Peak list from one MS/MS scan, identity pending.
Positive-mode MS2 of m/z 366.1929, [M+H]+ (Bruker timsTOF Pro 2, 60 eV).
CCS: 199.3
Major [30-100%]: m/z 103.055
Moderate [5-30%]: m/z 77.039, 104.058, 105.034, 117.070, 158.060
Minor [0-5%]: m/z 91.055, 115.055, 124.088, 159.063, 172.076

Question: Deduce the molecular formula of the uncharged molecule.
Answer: C20H23N5O2
Question: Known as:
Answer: 1-[4-(1-methyl-1H-pyrazol-4-yl)piperazin-1-yl]-3-(5-phenyl-1,3-oxazol-2-yl)propan-1-one
Question: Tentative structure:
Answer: Cn1cc(N2CCN(C(=O)CCc3ncc(-c4ccccc4)o3)CC2)cn1
